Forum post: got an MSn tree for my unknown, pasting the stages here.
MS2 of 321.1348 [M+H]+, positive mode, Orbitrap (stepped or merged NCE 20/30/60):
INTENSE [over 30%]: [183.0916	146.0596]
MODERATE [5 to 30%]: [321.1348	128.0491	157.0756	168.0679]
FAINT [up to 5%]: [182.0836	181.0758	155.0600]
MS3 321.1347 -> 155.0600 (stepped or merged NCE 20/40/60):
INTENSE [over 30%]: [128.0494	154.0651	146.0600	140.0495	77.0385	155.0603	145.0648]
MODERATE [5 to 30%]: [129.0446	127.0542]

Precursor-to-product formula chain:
C18H17N4O2+ -(C8H10N2O2)-> C10H7N2+
Chemical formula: C18H16N4O2. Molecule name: 4-{[1-(quinolin-2-yl)azetidin-3-yl]oxy}pyridine-2-carboxamide. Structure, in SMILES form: NC(=O)c1cc(OC2CN(c3ccc4ccccc4n3)C2)ccn1.
